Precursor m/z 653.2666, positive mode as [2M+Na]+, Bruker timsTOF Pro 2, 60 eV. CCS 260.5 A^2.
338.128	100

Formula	C17H18FN3O2
